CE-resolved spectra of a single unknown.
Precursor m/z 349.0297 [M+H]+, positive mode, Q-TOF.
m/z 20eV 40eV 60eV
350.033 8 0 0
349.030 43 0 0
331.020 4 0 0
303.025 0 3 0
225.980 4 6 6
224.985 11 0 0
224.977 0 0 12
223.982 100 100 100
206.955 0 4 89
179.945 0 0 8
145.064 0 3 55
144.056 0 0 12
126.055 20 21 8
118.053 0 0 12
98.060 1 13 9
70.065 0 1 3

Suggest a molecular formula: C14H13BrN4O2. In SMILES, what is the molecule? O=C1CC(C(=O)Nc2ccc3cc(Br)cnc3n2)CCN1.
